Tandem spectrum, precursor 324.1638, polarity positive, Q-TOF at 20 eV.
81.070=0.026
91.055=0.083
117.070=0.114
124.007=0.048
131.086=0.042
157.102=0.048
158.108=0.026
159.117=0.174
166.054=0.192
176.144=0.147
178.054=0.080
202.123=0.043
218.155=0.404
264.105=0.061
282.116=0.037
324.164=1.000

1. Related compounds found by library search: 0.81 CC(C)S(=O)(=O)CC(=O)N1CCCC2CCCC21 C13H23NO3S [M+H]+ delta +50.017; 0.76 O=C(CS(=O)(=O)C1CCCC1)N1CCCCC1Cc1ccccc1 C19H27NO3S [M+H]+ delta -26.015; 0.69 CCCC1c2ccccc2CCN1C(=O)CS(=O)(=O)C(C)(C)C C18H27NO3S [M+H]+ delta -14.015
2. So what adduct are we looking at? [M+H]+
3. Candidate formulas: C17H25NO3S (+3.1 ppm), C9H21F4N5O3 (-4.7 ppm), C12H26ClN5OS (+5.8 ppm); 24 CHNOPSFCl formulas within 10 ppm
4. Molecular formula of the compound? C17H25NO3S
5. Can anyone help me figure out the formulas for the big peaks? 264.105 C14H18NO2S+, 218.155 C14H20NO+, 178.054 C6H12NO3S+, 176.144 C12H18N+, 166.054 C5H12NO3S+, 159.117 C12H15+, 117.070 C9H9+, 91.055 C7H7+
6. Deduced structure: C1(Cc2ccccc2)CCCCN1C(=O)CS(=O)(=O)C(C)C
